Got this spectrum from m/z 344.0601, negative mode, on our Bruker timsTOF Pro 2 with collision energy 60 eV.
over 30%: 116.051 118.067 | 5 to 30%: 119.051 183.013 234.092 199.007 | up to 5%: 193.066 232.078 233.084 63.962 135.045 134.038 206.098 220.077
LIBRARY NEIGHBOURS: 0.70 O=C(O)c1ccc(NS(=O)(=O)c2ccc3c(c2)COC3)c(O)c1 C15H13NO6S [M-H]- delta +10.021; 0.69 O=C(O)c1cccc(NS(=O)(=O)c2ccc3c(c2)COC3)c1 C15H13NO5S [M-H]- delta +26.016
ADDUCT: [M-H]-
FORMULA: C17H15NO5S
GROUPS: carboxylic acid; aniline nitrogen; sulfonamide; benzene ring
SMILES: O=C(O)c1cccc2c1N(S(=O)(=O)c1ccc3c(c1)CCO3)CC2
